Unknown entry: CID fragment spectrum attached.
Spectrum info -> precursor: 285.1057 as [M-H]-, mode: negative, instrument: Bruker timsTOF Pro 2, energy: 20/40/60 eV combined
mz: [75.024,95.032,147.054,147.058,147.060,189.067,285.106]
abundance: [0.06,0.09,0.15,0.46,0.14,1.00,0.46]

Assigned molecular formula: C16H15FN2O2. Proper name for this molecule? N-(3-acetamido-2-methylphenyl)-2-fluorobenzamide. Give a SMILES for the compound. CC(=O)Nc1cccc(NC(=O)c2ccccc2F)c1C.
